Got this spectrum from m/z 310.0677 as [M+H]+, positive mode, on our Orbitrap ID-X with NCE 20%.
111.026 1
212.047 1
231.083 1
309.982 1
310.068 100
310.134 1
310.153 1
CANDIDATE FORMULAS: C13H15N3O2S2 (-0.5 ppm), C11H9F2N7S (-1.3 ppm), C9H12FN3O8 (-1.4 ppm), C12H11N3O7 (+2.3 ppm), C8H15F3NO6P (+4.9 ppm); 35 CHNOPSFCl formulas within 5 ppm
FORMULA: C13H15N3O2S2
SMILES: CSc1ncc(C)c(Nc2ccc(S(C)(=O)=O)cc2)n1
